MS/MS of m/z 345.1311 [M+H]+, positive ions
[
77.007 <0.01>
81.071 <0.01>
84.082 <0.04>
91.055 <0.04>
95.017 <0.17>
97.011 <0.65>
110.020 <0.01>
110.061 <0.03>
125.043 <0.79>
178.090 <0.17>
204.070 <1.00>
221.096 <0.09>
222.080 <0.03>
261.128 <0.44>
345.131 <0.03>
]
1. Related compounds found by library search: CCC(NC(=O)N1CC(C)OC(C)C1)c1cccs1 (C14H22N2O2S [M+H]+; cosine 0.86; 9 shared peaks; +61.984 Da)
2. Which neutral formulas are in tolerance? C15H24N2O3S2 (+2.9 ppm), C10H22F2N6OS2 (-7.7 ppm), C15H18F6O2 (+7.9 ppm), C15H27ClF2S2 (+8.0 ppm), C20H24OS2 (-8.8 ppm); 78 CHNOPSFCl formulas within 10 ppm
3. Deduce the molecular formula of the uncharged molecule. C15H24N2O3S2
4. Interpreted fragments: 204.070 C8H14NO3S+, 125.043 C7H9S+, 97.011 C5H5S+
5. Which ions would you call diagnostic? 84.082 = tetrahydropyridinium (piperidine type)
6. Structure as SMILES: CCC(NC(=O)N1CCC(S(=O)(=O)CC)CC1)c1cccs1
7. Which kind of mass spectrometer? Bruker timsTOF Pro 2
8. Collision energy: 20/40/60 eV combined
9. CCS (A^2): 175.3
